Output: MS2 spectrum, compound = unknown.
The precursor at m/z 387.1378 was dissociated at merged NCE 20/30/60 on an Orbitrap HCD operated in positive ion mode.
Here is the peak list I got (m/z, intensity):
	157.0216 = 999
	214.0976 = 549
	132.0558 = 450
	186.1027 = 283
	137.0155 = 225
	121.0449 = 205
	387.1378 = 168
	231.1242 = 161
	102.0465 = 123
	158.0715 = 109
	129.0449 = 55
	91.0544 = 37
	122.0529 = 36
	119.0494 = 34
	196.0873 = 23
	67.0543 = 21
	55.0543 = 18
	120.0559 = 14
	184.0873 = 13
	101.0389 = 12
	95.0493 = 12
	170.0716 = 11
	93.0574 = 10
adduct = [M+H]+
neutral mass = 386.1310
precursor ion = C20H21ClFN4O+
fragments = 231.1242 C12H15N4O+; 214.0976 C12H12N3O+; 186.1027 C11H12N3+; 158.0715 C9H8N3+; 157.0216 C8H7ClF+; 137.0155 C8H6Cl+; 132.0558 C7H6N3+; 121.0449 C8H6F+
diagnostic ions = 91.0544 = benzyl/tropylium
formula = C20H20ClFN4O
rdbe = 12
groups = amide; aniline nitrogen; nitrile; benzene ring; pyridine; piperidine; aryl fluoride
smiles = CC(NC(=O)C1CCN(c2ccc(C#N)cn2)CC1)c1ccc(Cl)c(F)c1
